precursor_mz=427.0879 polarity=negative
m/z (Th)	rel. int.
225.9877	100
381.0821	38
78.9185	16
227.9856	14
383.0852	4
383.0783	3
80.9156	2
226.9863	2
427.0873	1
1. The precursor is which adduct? [M+HCOO]-
2. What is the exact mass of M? 382.0892
3. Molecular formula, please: C17H23BrN2O3
4. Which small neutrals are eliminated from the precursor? CH2O2 (formic acid from the adduct) to 381.0821
5. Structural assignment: O=C(NC1CCCC1CCO)N1CCOc2cc(Br)ccc2C1
6. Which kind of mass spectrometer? Bruker timsTOF Pro 2
7. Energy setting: 20/40/60 eV combined
8. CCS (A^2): 191.2
